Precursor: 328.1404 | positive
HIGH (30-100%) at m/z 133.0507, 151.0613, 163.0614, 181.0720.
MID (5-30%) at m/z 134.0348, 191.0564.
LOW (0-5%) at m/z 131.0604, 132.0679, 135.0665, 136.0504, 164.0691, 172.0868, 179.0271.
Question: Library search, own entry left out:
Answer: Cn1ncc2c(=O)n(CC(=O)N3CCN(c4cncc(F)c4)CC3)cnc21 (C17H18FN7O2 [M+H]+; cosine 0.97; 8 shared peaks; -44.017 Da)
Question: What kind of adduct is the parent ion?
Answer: [M+H]+
Question: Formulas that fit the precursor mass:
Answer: C16H17N5O3 (0.0 ppm), C8H18F5N5O3 (+0.4 ppm), C8H19ClFN9O2 (-0.9 ppm), C11H18ClN9O (+2.6 ppm), C11H17F4N5O2 (+3.9 ppm); 21 CHNOPSFCl formulas within 5 ppm
Question: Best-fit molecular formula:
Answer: C16H17N5O3
Question: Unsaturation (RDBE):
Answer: 11
Question: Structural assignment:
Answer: CCOc1ccccc1NC(=O)Cn1cnc2c(cnn2C)c1=O
Question: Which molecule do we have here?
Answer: N-(2-ethoxyphenyl)-2-(1-methyl-4-oxo-1,4-dihydro-5H-pyrazolo[3,4-d]pyrimidin-5-yl)acetamide
Question: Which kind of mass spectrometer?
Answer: Orbitrap ID-X
Question: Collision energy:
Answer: 60% (normalized)
